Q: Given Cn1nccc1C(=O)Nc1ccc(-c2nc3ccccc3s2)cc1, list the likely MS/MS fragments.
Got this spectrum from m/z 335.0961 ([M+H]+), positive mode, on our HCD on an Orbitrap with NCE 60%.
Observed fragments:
42.034:2
56.049:4
83.060:20 "C4H7N2+"
109.010:22
109.039:38 "C5H5N2O+"
199.045:3
200.053:4
210.037:2 "C13H8NS+"
225.048:13 "C13H9N2S+"
226.056:5 "C13H10N2S+"
228.048:25
253.043:100 "C14H9N2OS+"
